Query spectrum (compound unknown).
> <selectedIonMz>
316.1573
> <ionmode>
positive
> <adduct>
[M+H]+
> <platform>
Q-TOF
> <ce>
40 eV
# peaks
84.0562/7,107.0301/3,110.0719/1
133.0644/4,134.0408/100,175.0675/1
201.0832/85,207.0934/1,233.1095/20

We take [M+H]+, so the intact neutral weighs 316.1573 - 1.0073 = 315.1500 Da.
Accurate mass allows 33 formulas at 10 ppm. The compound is C16H18FN5O (+1.5 ppm, 10 rings plus double bonds).
Which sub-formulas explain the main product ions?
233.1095 C13H14FN2O+, loss of C3H5N3
201.0832 C12H10FN2+, loss of C4H9N3O
134.0408 C8H5FN+, loss of C8H14N4O
107.0301 C7H4F+, loss of C9H15N5O
84.0562 C3H6N3+, loss of C13H13FN2O
Fragmentation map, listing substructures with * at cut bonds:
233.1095 *C1CC(OC)CN1Cc1ccc(C#N)c(F)c1
201.0832 *C1CC(*)N(Cc2ccc(C#N)c(F)c2)C1
134.0408 *Cc1ccc(C#N)c(F)c1
107.0301 *Cc1ccc(*)c(F)c1
Compound: COC1CC(c2nc(C)n[nH]2)N(Cc2ccc(C#N)c(F)c2)C1; Formula: C16H18FN5O
